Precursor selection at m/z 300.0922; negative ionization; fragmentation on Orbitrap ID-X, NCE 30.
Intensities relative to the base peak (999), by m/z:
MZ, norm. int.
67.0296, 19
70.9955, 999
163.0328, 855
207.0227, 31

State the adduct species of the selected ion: [M-H]-. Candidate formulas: C14H15N5OS (-0.8 ppm), C15H21Cl2NO (-1.8 ppm), C9H18F2N3O4P (-2.7 ppm), C15H16N3O2P (+4.9 ppm); 18 CHNOPSFCl formulas within 5 ppm. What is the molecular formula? C14H15N5OS. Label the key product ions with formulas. 163.0328 C8H7N2S-. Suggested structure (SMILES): Cc1nc(-n2cccc2)sc1C(=O)NCCn1cccn1.
